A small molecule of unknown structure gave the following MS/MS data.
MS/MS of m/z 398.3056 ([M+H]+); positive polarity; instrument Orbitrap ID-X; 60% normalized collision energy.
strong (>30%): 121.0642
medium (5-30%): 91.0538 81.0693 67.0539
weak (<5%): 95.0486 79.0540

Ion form [M+H]+; neutral M computed as 398.3056 - 1.0073 = 397.2983.
Formula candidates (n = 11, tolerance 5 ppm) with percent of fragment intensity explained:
C26H39NO2 +0.6 ppm, 100%
C23H40FNO3 -2.3 ppm, 100%
C19H36FN7O +4.5 ppm, 100%
Candidate C26H39NO2 preferred (+0.6 ppm, RDBE 8); candidates such as C23H40FNO3 achieve the same coverage only with more heteroatom kinds.
Proposed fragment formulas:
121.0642 C8H9O+, loss of C18H31NO
95.0486 C6H7O+, loss of C20H33NO
91.0538 C7H7+, loss of C19H33NO2; benzyl/tropylium
81.0693 C6H9+, loss of C20H31NO2
67.0539 C5H7+, loss of C21H33NO2
Substructure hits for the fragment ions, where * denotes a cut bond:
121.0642 *Cc1cccc(OC)c1
91.0538 *Cc1cccc(*)c1
67.0539 *CC=CCC
Biosynthetic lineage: Fatty acids; Fatty amides
Known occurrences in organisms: Lepidium meyenii, Heliopsis helianthoides
On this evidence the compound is FZ9FWW7N2Q (C26H39NO2), SMILES O=C(CCCCCCCC=CCC=CCC=CCC)NCc1cccc(OC)c1.
